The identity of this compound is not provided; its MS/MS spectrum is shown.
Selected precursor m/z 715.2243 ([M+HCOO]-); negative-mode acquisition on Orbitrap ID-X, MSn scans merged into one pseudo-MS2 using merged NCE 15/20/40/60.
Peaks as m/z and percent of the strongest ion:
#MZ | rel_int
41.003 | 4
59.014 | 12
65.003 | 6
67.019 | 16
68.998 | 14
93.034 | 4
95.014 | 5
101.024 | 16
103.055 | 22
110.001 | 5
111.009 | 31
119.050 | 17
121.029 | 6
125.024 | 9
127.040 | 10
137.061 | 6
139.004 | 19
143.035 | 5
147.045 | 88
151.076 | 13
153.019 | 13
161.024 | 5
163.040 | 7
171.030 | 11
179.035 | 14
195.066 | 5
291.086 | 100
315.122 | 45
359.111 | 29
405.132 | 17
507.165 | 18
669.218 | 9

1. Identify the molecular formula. C34H38O14
2. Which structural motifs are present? ester, phenol, alcohol, methoxy, glycoside, benzene ring
3. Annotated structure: COC(=O)C1=COC(OC2OC(CO)C(O)C(O)C2O)C(=CCOC(=O)C=Cc2ccccc2)C1CC(=O)OCCc1ccc(O)cc1
